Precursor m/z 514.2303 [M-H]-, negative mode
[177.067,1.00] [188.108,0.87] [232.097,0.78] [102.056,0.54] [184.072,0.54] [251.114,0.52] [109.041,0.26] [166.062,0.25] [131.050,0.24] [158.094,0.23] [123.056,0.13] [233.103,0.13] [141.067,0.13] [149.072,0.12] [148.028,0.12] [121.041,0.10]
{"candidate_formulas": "C21H37F3N3O6P (+0.7 ppm), C25H33N5O7 (-0.8 ppm), C23H41ClF3N3S2 (-1.3 ppm), C25H38FNO7S (+4.4 ppm); 121 CHNOPSFCl formulas within 5 ppm", "formula": "C25H33N5O7", "precursor_ion": "C25H32N5O7-", "class": "Organic acids and derivatives > Peptidomimetics > Hybrid peptides", "smiles": "CCC(NC(=O)CC(NC(=O)C(CO)NC(=O)C(CC)NC(=O)c1ccc[nH]1)c1ccccc1)C(=O)O", "name": "Asterinin D", "instrument": "Orbitrap ID-X", "collision_energy": "NCE 45%"}
